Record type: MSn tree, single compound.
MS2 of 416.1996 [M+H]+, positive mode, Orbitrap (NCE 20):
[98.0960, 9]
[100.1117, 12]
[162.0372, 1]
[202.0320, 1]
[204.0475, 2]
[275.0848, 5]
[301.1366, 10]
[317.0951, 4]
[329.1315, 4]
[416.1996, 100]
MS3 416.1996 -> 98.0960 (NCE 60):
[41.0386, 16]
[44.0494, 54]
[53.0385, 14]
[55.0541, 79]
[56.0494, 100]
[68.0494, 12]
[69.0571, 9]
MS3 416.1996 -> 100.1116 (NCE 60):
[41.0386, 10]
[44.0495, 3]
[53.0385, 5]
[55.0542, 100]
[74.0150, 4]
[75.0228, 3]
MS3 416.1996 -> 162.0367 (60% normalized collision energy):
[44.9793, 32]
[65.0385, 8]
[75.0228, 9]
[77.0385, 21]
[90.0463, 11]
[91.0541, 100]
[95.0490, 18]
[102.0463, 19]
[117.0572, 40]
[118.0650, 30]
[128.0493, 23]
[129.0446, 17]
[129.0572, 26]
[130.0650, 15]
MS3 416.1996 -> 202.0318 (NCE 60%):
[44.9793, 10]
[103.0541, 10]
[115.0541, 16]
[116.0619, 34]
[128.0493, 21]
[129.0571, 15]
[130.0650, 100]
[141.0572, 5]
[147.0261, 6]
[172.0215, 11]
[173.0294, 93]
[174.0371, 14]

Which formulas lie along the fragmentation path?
C22H30N3O3S+ -(C16H18N2O3S)-> C6H12N+
C22H30N3O3S+ -(C16H16N2O3S)-> C6H14N+
C22H30N3O3S+ -(C13H22N2O3)-> C9H8NS+
C22H30N3O3S+ -(C11H22N2O2)-> C11H8NOS+
{"formula": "C22H29N3O3S", "smiles": "O=C(CSc1cn(CC(=O)N2CCOCC2)c2ccccc12)N1CCCCCC1"}
